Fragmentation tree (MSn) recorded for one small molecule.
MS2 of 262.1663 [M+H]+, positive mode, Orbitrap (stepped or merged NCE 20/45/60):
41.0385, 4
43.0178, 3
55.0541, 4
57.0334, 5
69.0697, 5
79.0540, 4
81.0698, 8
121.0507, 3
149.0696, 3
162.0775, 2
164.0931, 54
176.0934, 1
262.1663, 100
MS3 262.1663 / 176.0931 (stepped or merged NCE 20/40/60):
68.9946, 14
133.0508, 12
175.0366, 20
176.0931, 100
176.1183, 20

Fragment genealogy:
C13H20N5O+, minus C5H10O gives C8H10N5+
Q: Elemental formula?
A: C13H19N5O
Q: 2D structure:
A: C(C1CCCOC1)n1cnc2c(N(C)C)ncnc21
